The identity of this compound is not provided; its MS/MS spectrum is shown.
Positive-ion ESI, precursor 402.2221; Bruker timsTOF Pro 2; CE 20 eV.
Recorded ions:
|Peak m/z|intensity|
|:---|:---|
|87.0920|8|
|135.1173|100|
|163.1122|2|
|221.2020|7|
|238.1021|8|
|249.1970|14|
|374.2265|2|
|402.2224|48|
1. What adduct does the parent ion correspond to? [M+H]+
2. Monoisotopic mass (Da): 401.2137
3. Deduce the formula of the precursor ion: C22H32N3O2S+
4. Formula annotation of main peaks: 249.1970 C15H25N2O+; 238.1021 C11H16N3OS+; 135.1173 C10H15+
5. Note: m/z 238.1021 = C11H16N3OS+
6. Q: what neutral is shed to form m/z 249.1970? C7H7NOS
7. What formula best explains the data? C22H31N3O2S
8. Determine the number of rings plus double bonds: 9
9. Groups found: amide; urea; piperazine; thiophene
10. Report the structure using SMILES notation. O=C(NCCc1cccs1)N1CCN(C(=O)C23CC4CC(CC(C4)C2)C3)CC1
